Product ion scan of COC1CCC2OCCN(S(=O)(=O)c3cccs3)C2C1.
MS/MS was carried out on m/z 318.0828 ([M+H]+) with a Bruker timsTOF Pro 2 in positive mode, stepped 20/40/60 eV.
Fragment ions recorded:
mz,intensity,formula
77.039,16,C6H5+
79.054,33,C6H7+
82.995,14,C4H3S+
98.990,31,
111.081,32,C7H11O+
146.958,100,C4H3O2S2+
190.000,93,C6H8NO2S2+
286.057,16,C12H16NO3S2+
CCS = 161.6
